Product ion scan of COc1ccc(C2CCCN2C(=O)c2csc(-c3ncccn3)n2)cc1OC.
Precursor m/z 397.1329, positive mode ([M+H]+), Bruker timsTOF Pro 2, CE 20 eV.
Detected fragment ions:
160.0885 2
190.0076 18 C8H4N3OS+
191.1072 43 C12H15O2+
219.0337 5 C9H7N4OS+
259.0653 100 C12H11N4OS+
397.1341 26 C20H21N4O3S+
Collision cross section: 193.8
